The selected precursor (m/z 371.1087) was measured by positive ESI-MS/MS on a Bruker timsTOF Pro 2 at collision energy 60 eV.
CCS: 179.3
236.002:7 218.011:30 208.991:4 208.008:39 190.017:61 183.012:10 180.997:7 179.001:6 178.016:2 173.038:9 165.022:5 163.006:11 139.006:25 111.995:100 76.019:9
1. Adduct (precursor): [M+H]+
2. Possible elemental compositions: C10H23N6O3PS2 (+1.0 ppm), C16H17ClF2N4O2 (+1.7 ppm), C27H14O2 (+5.5 ppm); 137 CHNOPSFCl formulas within 10 ppm
3. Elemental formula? C16H17ClF2N4O2
4. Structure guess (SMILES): CCC1CN(C(=O)c2cnn(-c3ncccc3Cl)c2C(F)F)CC1O
